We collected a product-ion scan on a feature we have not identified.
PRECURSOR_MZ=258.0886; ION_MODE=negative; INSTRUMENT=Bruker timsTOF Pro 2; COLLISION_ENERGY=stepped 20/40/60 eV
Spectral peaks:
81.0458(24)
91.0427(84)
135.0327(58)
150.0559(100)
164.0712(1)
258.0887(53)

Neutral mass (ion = [M-H]-): 258.0886 + 1.0073 = 259.0959 Da.
For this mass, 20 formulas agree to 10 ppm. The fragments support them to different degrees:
C13H13N3O3 +0.7 ppm, 100%
C10H14FN3O4 -3.7 ppm, 100%
C8H14ClN7O +4.0 ppm, 100%
Parsimony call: C13H13N3O3 (+0.7 ppm, RDBE 9) beats C10H14FN3O4, which covers the fragments equally but needs more heteroatom kinds.
Diagnostic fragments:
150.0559 C8H8NO2-, loss of C5H4N2O
135.0327 C7H5NO2-, loss of C6H7N2O
91.0427 C6H5N-, loss of C7H7N2O3
81.0458 C4H5N2-, loss of C9H7NO3
Rough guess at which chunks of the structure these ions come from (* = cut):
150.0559 *Nc1ccc(C(=O)OC)cc1
135.0327 *Nc1ccc(C(=O)O*)cc1
91.0427 *Nc1ccc(*)cc1
81.0458 *c1cnn(C)c1
Correct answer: COC(=O)c1ccc(NC(=O)c2cnn(C)c2)cc1 with formula C13H13N3O3
